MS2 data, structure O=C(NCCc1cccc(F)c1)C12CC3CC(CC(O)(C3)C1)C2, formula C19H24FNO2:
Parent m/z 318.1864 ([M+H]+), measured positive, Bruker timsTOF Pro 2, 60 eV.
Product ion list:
# abundant (>30%)
77.0389 [C6H5+] 93.0703 [C7H9+] 95.0495 [C6H7O+] 103.0546 [C8H7+] 123.0610 [C8H8F+]
# less abundant (5-30%)
81.0697 [C6H9+] 91.0543 [C7H7+] 105.0707 107.0860 [C8H11+] 109.0651 [C7H9O+] 133.1012 [C10H13+] 151.1118 [C10H15O+]
